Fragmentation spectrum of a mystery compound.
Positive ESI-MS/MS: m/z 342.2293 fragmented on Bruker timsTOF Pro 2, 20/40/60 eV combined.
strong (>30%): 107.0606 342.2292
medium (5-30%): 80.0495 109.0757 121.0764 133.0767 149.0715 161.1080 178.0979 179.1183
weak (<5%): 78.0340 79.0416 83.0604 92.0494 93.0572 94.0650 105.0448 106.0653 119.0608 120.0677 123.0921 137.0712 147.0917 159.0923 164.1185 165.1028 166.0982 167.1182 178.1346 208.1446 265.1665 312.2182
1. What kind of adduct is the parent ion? [M+H]+
2. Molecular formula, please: C19H27N5O
3. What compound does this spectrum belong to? N-[(2R,3S)-2-(1,3-dimethyl-1H-pyrazol-4-yl)oxolan-3-yl]-1-(pyridin-4-yl)piperidin-4-amine
4. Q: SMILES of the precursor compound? Cc1nn(C)cc1C1OCCC1NC1CCN(c2ccncc2)CC1
